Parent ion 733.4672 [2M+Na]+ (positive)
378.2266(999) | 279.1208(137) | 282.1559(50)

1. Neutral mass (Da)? 355.2372
2. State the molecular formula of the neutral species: C20H29N5O
3. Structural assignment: Cc1cc(C)n(C(C)CC(=O)N2CCN(C(C)c3cccnc3)CC2)n1
4. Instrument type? Bruker timsTOF Pro 2
5. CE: 60 eV
6. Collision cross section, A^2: 270.7
